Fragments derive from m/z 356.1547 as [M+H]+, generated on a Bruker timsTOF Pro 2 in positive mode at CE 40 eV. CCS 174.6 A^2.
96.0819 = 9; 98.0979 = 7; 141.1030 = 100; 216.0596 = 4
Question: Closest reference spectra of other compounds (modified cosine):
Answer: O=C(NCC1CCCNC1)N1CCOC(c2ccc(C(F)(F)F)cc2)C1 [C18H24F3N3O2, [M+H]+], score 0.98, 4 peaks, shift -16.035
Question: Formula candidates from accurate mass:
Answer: C17H23ClFN3O2 (+3.2 ppm), C13H21F4N5S (+5.8 ppm), C15H25N5OS2 (-7.4 ppm); 57 CHNOPSFCl formulas within 10 ppm
Question: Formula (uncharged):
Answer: C17H23ClFN3O2
Question: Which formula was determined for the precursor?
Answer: C17H24ClFN3O2+
Question: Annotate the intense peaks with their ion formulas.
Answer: 216.0596 C10H12ClFNO+, 141.1030 C7H13N2O+, 98.0979 C6H12N+, 96.0819 C6H10N+
Question: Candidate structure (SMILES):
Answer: O=C(NCC1CCCNC1)N1CCOC(c2ccc(F)c(Cl)c2)C1
